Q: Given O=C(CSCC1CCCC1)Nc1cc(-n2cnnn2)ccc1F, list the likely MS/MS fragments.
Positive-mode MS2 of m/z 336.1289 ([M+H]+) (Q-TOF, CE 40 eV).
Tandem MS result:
High [above 30% of base peak] at m/z 152.062 / 132.056.
Mid [5-30%] at m/z 81.070 / 105.045 / 125.051 / 162.047 / 79.055 / 135.036 / 164.063.
Low [below 5%] at m/z 151.055 / 110.040 / 98.041.
CCS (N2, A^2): 192.3
